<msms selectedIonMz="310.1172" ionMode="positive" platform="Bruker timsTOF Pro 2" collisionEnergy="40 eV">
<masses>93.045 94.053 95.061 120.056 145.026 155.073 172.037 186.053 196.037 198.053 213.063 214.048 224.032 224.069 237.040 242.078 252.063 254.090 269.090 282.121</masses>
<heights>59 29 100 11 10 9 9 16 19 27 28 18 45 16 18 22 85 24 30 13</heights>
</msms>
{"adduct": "[M+H]+", "formula": "C15H14F3N3O", "smiles": "CCN(C(=O)c1ccnc(C)n1)c1ccc(C(F)(F)F)cc1"}
